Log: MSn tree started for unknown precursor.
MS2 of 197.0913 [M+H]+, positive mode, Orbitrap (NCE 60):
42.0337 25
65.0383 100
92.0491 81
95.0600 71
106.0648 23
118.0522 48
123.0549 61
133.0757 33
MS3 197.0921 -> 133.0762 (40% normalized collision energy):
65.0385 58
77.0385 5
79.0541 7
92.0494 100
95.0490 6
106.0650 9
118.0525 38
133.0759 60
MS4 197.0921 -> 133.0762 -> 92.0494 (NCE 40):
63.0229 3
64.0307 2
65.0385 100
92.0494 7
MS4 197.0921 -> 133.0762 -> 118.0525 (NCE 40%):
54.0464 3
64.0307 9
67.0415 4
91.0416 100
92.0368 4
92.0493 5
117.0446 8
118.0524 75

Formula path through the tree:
C9H13N2O3+ -(CH4O3)-> C8H9N2+ -(C2H3N)-> C6H6N+
C9H13N2O3+ -(CH4O3)-> C8H9N2+ -(CH3)-> C7H6N2+
Question: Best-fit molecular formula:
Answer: C9H12N2O3
Question: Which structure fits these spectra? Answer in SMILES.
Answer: C1OCCC1c1nn(C)cc1C(=O)O
